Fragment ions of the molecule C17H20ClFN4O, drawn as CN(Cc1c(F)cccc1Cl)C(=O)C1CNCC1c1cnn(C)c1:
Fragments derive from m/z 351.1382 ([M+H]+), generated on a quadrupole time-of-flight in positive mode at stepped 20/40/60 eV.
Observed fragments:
<moz>95.061 109.077 124.088 136.088 143.007 174.049 178.099 351.139</moz>
<rel>28 11 18 22 44 26 21 100</rel>
<assignment>"" "" "" "" "C7H5ClF+" "C8H10ClFN+" "" "C17H21ClFN4O+"</assignment>
CCS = 183.1
